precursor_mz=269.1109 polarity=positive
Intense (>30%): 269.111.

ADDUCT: [M+H-H2O]+
FORMULA: C16H18N2OS
PRECURSOR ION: C16H17N2S+
INSTRUMENT: Orbitrap ID-X
COLLISION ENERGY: 20% (normalized)
